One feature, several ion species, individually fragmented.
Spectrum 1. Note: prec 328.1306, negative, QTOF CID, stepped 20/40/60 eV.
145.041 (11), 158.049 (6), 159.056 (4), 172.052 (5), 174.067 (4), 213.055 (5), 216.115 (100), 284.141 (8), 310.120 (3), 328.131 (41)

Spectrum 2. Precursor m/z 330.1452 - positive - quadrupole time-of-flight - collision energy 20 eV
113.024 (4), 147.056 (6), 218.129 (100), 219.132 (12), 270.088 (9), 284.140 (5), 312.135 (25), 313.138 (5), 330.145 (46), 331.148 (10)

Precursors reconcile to 329.1379 from 328.1306 as [M-H]-; 329.1379 from 330.1452 as [M+H]+.
formula	C17H19N3O4
fragments	from the [M+H]+ precursor, 312.135 C17H18N3O3+; 284.140 C16H18N3O2+; 270.088 C14H12N3O3+; 218.129 C12H16N3O+; 147.056 C8H7N2O+
smiles	CC(C)N(Cc1nc2ccccc2c(=O)[nH]1)C(=O)C1CC1C(=O)O
